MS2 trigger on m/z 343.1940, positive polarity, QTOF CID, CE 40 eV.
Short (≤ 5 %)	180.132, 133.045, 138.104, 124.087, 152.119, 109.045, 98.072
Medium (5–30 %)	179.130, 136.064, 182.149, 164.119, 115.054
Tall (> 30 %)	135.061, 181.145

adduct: [M+H]+
formula: C19H23FN4O
smiles: CCc1nc(C2CCN(C(=O)C3CCc4cc(F)ccc43)CC2)n[nH]1
